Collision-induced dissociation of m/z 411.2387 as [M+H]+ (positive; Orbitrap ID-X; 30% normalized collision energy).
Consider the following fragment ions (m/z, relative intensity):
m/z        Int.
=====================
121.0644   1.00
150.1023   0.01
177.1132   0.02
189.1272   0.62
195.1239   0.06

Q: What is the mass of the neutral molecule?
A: 410.2318
Q: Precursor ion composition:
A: C23H31N4O3+
Q: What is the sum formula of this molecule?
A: C23H30N4O3
Q: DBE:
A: 11
Q: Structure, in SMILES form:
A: COc1ccccc1C1(C(=O)NC2CCCN(c3ccn(C)n3)C2=O)CCCCC1
